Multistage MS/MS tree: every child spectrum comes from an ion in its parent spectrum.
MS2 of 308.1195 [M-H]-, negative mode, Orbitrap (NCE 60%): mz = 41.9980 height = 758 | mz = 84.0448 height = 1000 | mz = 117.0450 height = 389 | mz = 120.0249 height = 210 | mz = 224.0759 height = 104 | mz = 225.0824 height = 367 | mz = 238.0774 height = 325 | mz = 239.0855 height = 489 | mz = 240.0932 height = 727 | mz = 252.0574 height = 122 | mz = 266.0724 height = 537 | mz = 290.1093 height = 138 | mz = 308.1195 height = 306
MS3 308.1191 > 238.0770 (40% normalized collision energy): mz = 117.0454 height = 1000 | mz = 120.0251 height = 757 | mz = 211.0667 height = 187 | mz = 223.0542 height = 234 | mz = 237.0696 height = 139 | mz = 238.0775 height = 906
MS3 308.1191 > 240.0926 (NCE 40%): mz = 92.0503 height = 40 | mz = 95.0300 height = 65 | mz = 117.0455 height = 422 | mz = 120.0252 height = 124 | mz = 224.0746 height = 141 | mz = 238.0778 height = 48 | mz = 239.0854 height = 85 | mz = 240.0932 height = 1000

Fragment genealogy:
C18H15FN3O- -(C4H6O)-> C14H9FN3-
C18H15FN3O- -(C4H4O)-> C14H11FN3-
Which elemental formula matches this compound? C18H16FN3O. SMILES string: Cc1ccn2c(NC(=O)C3CC3)c(-c3ccc(F)cc3)nc2c1.
